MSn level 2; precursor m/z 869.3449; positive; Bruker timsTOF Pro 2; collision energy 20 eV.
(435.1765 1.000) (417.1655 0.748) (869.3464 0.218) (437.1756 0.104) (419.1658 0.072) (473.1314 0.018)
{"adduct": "[2M+H]+", "formula": "C22H27FN2O4S"}
